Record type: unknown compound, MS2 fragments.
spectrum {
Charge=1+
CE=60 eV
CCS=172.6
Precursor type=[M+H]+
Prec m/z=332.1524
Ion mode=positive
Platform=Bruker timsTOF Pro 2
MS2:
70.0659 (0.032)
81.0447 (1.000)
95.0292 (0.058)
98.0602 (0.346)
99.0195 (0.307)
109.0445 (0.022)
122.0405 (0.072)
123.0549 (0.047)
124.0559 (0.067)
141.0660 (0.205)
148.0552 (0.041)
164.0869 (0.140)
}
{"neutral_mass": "331.1445", "diagnostic_ions": "109.0445 = fluorobenzyl", "formula": "C16H18FN5O2", "rdbe": "10", "smiles": "O=C(NCc1cc[nH]n1)NC1CCCN(c2cccc(F)c2)C1=O"}
